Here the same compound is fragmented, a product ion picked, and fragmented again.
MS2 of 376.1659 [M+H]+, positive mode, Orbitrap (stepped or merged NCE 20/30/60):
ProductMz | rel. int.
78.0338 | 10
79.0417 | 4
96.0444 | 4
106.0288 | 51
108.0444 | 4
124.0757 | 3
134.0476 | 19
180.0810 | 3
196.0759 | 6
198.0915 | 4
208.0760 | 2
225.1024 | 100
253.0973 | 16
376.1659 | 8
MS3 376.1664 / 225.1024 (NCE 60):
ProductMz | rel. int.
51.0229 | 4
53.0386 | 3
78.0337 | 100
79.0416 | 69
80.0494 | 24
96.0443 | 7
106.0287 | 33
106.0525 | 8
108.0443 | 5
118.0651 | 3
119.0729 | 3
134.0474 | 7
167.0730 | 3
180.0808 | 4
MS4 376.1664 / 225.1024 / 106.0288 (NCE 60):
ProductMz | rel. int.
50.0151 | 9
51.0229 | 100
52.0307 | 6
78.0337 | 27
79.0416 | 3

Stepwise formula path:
C22H22N3O3+, minus C8H9NO2 gives C14H13N2O+, minus C8H9N gives C6H4NO+
Q: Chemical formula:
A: C22H21N3O3
Q: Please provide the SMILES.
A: COc1ccc(NC(=O)C(Cc2ccccc2)NC(=O)c2cccnc2)cc1
